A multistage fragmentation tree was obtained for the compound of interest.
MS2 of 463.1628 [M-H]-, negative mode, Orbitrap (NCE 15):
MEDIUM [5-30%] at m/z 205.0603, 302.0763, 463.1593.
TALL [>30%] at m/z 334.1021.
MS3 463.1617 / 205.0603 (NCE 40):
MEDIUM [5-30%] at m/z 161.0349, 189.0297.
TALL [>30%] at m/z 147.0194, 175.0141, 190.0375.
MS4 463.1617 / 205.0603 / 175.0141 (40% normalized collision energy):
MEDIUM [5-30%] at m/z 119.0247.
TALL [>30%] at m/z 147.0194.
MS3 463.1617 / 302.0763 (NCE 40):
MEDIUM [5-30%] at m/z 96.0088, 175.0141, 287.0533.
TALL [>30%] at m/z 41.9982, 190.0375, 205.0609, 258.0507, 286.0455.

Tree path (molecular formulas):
C24H23N4O6-, minus C14H14N2O3 gives C10H9N2O3-, minus C2H6 gives C8H3N2O3-
C24H23N4O6-, minus C10H11NO gives C14H12N3O5-
MolecularFormula:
C24H24N4O6
Molecule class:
Organic acids and derivatives / Carboxylic acids and derivatives
Deduced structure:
COC(=O)C(Cc1c[nH]c2ccccc12)NC(=O)Cn1cnc2cc(OC)c(OC)cc2c1=O
